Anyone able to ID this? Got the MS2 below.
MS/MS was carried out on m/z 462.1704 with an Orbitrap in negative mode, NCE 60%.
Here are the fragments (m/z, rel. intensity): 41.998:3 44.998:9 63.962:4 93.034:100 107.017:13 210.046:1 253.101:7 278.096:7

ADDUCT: [M+HCOO]-
NEUTRAL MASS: 417.1722
PRECURSOR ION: C22H28N3O6S-
FRAGMENTS: 278.096 C13H16N3O2S-; 253.101 C12H17N2O2S-; 107.017 C3H7O2S-; 63.962 O2S-
DIAGNOSTIC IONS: 41.998 = cyanate
FORMULA: C21H27N3O4S
RDBE: 10
GROUPS: sulfonamide; urea; benzene ring
SMILES: CCCS(=O)(=O)N1CCc2ccc(NC(=O)NCCOc3ccccc3)cc2C1
